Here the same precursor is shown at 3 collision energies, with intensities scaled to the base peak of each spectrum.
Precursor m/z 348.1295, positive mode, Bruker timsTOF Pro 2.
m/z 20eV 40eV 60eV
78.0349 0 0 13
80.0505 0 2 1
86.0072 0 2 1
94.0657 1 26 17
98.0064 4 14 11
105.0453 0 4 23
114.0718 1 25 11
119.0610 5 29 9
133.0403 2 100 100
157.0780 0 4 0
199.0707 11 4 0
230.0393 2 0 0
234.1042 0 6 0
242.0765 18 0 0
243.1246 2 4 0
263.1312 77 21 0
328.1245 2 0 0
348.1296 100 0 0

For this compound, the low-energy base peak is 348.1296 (C16H19FN5OS+) and the high-energy base peak is 133.0403 (C7H5N2O+).
adduct	[M+H]+
fragments	263.1312 C13H16FN4O+, 242.0765 C10H13FN3OS+, 199.0707 C9H12FN2S+, 133.0403 C7H5N2O+, 114.0718 C6H9FN+, 105.0453 C6H5N2+, 98.0064 C4H4NS+
formula	C16H18FN5OS
smiles	Cn1cc(C#N)cc1C(=O)NCC1CC(F)CN1Cc1nccs1
